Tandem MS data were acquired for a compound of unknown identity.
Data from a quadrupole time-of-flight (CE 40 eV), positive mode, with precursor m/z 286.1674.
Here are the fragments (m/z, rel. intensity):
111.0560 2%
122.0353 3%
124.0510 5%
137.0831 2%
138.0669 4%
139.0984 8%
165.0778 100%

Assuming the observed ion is [M+H]+, M is 286.1674 - 1.0073 = 285.1601 Da.
Of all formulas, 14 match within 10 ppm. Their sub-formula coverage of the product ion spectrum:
C12H20FN5O2 +0.1 ppm, 100%
C7H21ClFN9 +3.1 ppm, 87%
C15H19N5O +4.1 ppm, 100%
C15H27NS2 +5.7 ppm, 80%
C12H23N5OS -7.7 ppm, 100%
Equal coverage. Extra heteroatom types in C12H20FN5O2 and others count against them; C15H19N5O stands (+4.1 ppm, RDBE 9).
Assigned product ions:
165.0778 C7H9N4O+, loss of C8H11N
139.0984 C6H11N4+, loss of C9H9NO
124.0510 C5H6N3O+, loss of C10H14N2
122.0353 C5H4N3O+, loss of C10H16N2
Explained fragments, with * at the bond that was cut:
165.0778 *C(=O)Nc1cncnc1N(C)C
139.0984 *Nc1cncnc1N(C)C
124.0510 *C(=O)Nc1cncnc1*
122.0353 *C(=O)Nc1cncnc1*
Final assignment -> 3-[4-(dimethylamino)pyrimidin-5-yl]-1-[(1R)-1-phenylethyl]urea, C15H19N5O, CC(NC(=O)Nc1cncnc1N(C)C)c1ccccc1
